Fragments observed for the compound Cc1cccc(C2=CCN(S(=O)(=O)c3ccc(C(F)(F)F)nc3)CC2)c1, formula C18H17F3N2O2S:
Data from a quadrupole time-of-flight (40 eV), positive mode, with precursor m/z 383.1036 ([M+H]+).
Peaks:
Big peaks (over 30%)	172.112 [C12H14N+]
Mid-size peaks (5 to 30%)	147.029	239.010 [C7H6F3N2O2S+]	128.031 [C6H4F2N+]	129.070 [C10H9+]	164.032	211.999 [C6H5F3NO2S+]	145.102 [C11H13+]
Ion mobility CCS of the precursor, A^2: 179.7
